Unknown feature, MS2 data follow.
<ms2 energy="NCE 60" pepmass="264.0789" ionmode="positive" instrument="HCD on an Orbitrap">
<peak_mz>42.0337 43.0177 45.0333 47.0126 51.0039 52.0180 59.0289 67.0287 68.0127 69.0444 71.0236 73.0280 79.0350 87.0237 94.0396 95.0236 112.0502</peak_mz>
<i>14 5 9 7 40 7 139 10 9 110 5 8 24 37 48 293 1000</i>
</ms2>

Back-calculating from [M+H]+, 264.0789 - 1.0073 yields a neutral mass of 263.0716 Da.
Tolerance 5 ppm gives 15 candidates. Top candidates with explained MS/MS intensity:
C9H11F2N3O4 -0.5 ppm, 100%
C12H10FN3O3 +3.8 ppm, 96%
C12H13N3O2S -4.7 ppm, 86%
m/z 51.0039 is explained by C9H11F2N3O4 as CHF2+; no subformula of C12H10FN3O3 matches it.
Fragment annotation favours C9H11F2N3O4, with a -0.5 ppm error and RDBE of 5.
Formulas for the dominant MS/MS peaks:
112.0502 C4H6N3O+, loss of C5H6F2O3
95.0236 C4H3N2O+, loss of C5H9F2NO3
94.0396 C4H4N3+, loss of C5H8F2O4
87.0237 C4H4FO+, loss of C5H8FN3O3
69.0444 C3H5N2+, loss of C6H7F2NO4
59.0289 C3H4F+, loss of C6H8FN3O4
51.0039 CHF2+, loss of C8H11N3O4
Structural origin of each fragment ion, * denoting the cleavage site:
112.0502 *n1ccc(N)nc1=O
95.0236 *c1ccn(*)c(=O)n1
Assigned: gemcitabine / C9H11F2N3O4 / Nc1ccn(C2OC(CO)C(O)C2(F)F)c(=O)n1
Which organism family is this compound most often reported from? Trichocomaceae
